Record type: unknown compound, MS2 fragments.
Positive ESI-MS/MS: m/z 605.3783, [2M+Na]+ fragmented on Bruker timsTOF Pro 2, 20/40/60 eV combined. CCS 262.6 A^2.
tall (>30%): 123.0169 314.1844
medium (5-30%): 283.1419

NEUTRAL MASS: 291.1947
FORMULA: C16H25N3O2
GROUPS: amide; imide; secondary amine; urea; benzene ring
SMILES: CCC(NCC(=O)NC(=O)NC)C(C)(C)c1ccccc1
